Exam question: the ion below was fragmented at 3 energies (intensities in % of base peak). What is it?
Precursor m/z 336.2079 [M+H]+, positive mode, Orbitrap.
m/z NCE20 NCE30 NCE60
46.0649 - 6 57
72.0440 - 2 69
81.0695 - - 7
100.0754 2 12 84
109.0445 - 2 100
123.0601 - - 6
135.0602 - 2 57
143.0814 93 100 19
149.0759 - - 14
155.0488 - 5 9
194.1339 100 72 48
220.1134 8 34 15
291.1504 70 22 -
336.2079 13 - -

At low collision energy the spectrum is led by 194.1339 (C12H17FN+); at high energy, 109.0445 (C7H6F+) takes over.
FRAGMENTS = 291.1504 C16H20FN2O2+; 220.1134 C13H15FNO+; 194.1339 C12H17FN+; 149.0759 C10H10F+; 143.0814 C6H11N2O2+; 135.0602 C9H8F+; 109.0445 C7H6F+; 100.0754 C5H10NO+
FORMULA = C18H26FN3O2
SMILES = c1c(F)cccc1CC1CCN(C(=O)NCCC(=O)N(C)C)CC1
